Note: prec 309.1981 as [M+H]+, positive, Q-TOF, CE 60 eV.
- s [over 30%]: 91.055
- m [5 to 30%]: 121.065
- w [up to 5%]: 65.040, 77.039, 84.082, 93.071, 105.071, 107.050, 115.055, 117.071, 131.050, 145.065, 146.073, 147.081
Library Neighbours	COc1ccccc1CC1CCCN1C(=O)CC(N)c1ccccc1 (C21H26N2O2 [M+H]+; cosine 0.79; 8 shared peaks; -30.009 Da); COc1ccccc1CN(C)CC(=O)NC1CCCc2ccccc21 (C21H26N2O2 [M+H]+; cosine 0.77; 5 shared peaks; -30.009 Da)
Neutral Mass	308.1900
Candidate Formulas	C19H29ClO (+0.4 ppm), C17H25FN2O2 (+2.7 ppm), C9H24N8O4 (-4.0 ppm), C12H26ClFN6 (+5.4 ppm), C14H29FN2O2S (-8.3 ppm); 16 CHNOPSFCl formulas within 10 ppm
Formula	C17H25FN2O2
Smiles	COc1ccccc1CC1CCN(C(=O)NCCCF)CC1
